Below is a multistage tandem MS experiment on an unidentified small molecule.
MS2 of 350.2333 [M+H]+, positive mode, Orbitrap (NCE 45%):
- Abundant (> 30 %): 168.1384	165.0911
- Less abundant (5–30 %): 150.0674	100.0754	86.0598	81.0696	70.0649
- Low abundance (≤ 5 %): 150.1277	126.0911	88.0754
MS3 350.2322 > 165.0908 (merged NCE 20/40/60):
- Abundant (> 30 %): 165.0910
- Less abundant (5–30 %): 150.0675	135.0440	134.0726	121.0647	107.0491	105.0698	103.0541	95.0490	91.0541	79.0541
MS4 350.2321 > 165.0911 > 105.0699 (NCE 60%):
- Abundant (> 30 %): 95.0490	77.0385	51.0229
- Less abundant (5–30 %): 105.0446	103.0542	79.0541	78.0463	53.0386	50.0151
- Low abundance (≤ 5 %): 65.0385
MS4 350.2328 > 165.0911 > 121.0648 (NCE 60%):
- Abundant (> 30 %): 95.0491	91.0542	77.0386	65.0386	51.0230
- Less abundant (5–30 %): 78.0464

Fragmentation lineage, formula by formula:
C20H32NO4+ -(C10H19NO2)-> C10H13O2+ -(C2H4O2)-> C8H9+
C20H32NO4+ -(C10H19NO2)-> C10H13O2+ -(C2H4O)-> C8H9O+
{"formula": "C20H31NO4", "smiles": "COc1ccc(CCOC2CCCCC2N2CCC(O)C2)cc1OC", "name": "Vernakalant"}
